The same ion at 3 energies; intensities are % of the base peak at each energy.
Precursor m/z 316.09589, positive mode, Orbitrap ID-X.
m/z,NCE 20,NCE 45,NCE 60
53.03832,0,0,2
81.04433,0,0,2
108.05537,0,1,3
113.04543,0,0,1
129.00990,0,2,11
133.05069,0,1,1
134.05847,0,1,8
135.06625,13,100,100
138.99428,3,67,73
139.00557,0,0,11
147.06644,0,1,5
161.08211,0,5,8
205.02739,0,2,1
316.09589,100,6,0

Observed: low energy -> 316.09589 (C15H15ClN5O+) base peak; high energy -> 135.06625 (C6H7N4+) base peak.
Which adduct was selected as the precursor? [M+H]+
Q: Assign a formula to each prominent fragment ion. 138.99428 C7H4ClO+; 135.06625 C6H7N4+
Which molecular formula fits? C15H14ClN5O
Any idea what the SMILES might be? c1nc2ncnn2cc1CCCNC(=O)c1cccc(Cl)c1
